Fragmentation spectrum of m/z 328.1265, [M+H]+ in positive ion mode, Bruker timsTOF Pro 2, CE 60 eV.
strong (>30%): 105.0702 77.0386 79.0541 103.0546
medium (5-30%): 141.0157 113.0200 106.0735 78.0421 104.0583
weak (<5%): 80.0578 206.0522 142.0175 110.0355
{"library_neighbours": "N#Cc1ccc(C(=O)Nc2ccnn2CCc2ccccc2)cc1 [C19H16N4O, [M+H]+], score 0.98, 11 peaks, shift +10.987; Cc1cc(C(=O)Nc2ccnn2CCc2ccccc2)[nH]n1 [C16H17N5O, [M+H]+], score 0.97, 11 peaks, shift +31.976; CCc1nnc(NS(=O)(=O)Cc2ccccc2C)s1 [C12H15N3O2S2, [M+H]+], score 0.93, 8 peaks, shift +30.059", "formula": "C18H15F2N3O", "fragments": "105.0702 C8H9+; 79.0541 C6H7+; 77.0386 C6H5+", "rdbe": "12", "groups": "amide, benzene ring, pyrazole, aryl fluoride", "smiles": "O=C(Nc1ccnn1CCc1ccccc1)c1ccc(F)cc1F", "name": "2,4-difluoro-N-[1-(2-phenylethyl)-1H-pyrazol-5-yl]benzamide"}
